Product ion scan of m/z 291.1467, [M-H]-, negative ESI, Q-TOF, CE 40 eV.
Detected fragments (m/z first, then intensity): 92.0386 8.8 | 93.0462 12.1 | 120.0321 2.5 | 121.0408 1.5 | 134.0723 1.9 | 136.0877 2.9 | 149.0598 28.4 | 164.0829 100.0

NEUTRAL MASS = 292.1535
CANDIDATE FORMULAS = C14H20N4O3 (+1.5 ppm), C9H21ClN8O (+4.4 ppm), C13H25ClN2O3 (-4.8 ppm), C9H20F4N4O2 (+5.9 ppm), C12H17FN8 (-7.0 ppm); 14 CHNOPSFCl formulas within 10 ppm
FORMULA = C14H20N4O3
FRAGMENTS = 164.0829 C8H10N3O-, 93.0462 C5H5N2-, 92.0386 C5H4N2-
GROUPS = amide, urea, pyridine
NAME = N,N-dimethyl-4-({[(oxolan-2-yl)methyl]carbamoyl}amino)pyridine-2-carboxamide
SMILES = CN(C)C(=O)c1cc(NC(=O)NCC2CCCO2)ccn1
